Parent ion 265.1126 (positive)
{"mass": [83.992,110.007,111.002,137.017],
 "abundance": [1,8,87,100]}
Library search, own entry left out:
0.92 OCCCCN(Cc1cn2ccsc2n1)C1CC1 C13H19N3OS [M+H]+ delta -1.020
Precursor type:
[M+H]+
Which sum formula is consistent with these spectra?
C12H16N4OS
Substructures:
urea; imidazole; thiazole
Annotated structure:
CC1CC(NC(=O)NCc2cn3ccsc3n2)C1
Instrument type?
Bruker timsTOF Pro 2
CE:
60 eV
CCS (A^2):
164.2
